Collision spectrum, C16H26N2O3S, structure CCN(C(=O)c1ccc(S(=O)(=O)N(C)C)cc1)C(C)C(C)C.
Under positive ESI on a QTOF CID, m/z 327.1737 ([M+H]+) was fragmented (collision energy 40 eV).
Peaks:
77.039 10 = C6H5+ | 79.055 4 = C6H7+ | 92.017 6 = C2H6NOS+ | 93.071 3 | 103.019 15 = C7H3O+ | 104.026 5 = C7H4O+ | 104.050 9 | 105.034 10 = C7H5O+ | 108.012 17 = C2H6NO2S+ | 120.082 26 = C8H10N+ | 141.001 9 = C6H5O2S+ | 147.093 4 | 148.077 100 = C9H10NO+ | 186.058 3 = C8H12NO2S+ | 211.054 10 = C9H11N2O2S+ | 212.038 66 = C9H10NO3S+ | 214.035 4 | 214.052 3 | 257.096 58 = C11H17N2O3S+ | 259.092 5
Collision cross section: 178.1
